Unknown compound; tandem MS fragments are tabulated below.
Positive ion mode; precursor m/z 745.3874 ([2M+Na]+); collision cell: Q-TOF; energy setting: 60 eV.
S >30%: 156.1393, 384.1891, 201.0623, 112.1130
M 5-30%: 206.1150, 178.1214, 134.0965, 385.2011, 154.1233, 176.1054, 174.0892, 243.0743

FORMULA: C19H27N3O4
NAME: 2-(1-{[3-(2,4-dimethoxyphenyl)-1,2,4-oxadiazol-5-yl]methyl}azepan-2-yl)ethan-1-ol
SMILES: COc1ccc(-c2noc(CN3CCCCCC3CCO)n2)c(OC)c1
